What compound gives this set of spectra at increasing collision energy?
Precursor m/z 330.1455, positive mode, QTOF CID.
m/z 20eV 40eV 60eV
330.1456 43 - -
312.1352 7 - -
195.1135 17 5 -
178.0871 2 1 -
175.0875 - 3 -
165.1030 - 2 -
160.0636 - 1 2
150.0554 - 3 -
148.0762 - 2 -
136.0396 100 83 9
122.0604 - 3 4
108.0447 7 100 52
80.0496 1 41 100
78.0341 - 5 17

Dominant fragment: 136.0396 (C7H6NO2+) at low energy, 80.0496 (C5H6N+) at high energy.
Adduct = [M+H]+
Fragments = 195.1135 C10H15N2O2+, 136.0396 C7H6NO2+, 108.0447 C6H6NO+, 80.0496 C5H6N+, 78.0341 C5H4N+
Formula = C17H19N3O4
Name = N-[(2R,3S)-2-(6-methoxypyridin-3-yl)oxolan-3-yl]-2-(2-oxo-1,2-dihydropyridin-1-yl)acetamide
Smiles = COc1ccc(C2OCCC2NC(=O)Cn2ccccc2=O)cn1
